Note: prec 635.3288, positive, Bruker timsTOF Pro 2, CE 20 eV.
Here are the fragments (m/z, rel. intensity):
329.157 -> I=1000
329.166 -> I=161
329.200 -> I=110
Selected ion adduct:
[2M+Na]+
Q: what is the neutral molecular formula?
C15H22N4O3
Index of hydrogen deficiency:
7
